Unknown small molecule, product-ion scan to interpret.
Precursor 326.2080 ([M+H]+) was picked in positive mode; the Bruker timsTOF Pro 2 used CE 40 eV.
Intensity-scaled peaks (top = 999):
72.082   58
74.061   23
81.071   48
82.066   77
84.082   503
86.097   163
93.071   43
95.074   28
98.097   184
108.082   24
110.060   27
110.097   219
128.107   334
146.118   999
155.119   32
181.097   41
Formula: C16H27N3O4
Smiles: Cc1noc(C)c1CCCNC(=O)N1CC(CO)OC(C)(C)C1
